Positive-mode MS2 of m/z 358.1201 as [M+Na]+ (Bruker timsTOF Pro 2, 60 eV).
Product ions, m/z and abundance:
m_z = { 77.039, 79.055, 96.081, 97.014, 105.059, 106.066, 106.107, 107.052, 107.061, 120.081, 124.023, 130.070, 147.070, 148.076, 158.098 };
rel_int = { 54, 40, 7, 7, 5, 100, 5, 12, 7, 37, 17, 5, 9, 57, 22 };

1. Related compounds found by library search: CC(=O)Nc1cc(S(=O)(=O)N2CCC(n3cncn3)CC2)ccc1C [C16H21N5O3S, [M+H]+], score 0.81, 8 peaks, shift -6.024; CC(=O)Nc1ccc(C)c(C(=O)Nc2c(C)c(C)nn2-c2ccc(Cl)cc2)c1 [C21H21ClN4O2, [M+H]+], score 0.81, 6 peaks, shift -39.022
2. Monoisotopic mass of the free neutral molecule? 335.1304
3. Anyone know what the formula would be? C16H21N3O3S
4. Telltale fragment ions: 77.039 = phenyl
5. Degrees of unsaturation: 8
6. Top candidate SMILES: CC(=O)Nc1cc(S(=O)(=O)N(C)C(C)(C#N)C2CC2)ccc1C
